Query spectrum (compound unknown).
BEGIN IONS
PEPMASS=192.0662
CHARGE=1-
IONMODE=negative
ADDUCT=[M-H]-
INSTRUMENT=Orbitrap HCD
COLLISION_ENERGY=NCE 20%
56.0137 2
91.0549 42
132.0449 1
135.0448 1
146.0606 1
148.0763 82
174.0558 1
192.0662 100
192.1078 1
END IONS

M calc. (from [M-H]-): 192.0662 + 1.0073 = 193.0735 Da
Got 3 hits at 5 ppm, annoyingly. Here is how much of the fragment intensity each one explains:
C8H13F2NS -1.0 ppm, 32%
C10H11NO3 -2.2 ppm, 100%
C5H12ClN5O +2.3 ppm, 3%
The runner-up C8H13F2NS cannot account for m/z 148.0763, which C10H11NO3 explains as C9H10NO-.
Most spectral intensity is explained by C10H11NO3; it sits at -2.2 ppm with RDBE 6.
Proposed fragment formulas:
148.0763 C9H10NO-, loss of carbon dioxide (CO2)
91.0549 C7H7-, loss of C3H3NO3
To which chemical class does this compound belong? Benzenoids > Benzene and substituted derivatives > Benzoic acids and derivatives
Identified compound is 2-Methylhippuric acid; C10H11NO3; C(NC(=O)c1ccccc1C)C(=O)O
